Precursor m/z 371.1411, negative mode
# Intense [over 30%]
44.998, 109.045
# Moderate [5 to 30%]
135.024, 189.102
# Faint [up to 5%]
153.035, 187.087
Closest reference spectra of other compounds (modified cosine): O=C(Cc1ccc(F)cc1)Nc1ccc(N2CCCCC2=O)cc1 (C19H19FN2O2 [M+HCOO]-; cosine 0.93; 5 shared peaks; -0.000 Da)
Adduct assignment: [M+HCOO]-
What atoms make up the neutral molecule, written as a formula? C19H19FN2O2
Functional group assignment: amide; lactam; benzene ring; aryl fluoride
Structure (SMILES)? Cc1ccc(NC(=O)Cc2ccc(F)cc2)cc1N1CCCC1=O
Instrument: Orbitrap ID-X
Which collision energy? 60% (normalized)
